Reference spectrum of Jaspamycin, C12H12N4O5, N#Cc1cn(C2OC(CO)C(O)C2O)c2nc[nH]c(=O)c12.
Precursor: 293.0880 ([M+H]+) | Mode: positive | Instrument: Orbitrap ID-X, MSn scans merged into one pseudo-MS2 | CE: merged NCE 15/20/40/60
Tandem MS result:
x = [161.046, 143.035, 89.013, 64.018, 134.035, 52.018, 100.076, 107.024, 79.029, 106.040, 116.024, 293.090]
relInt = [100, 60, 23, 22, 8, 6, 5, 5, 5, 4, 2, 2]
assignment = ["C7H5N4O+", "C7H3N4+", "", "", "C6H4N3O+", "", "", "", "", "C5H4N3+", "C6H2N3+", ""]
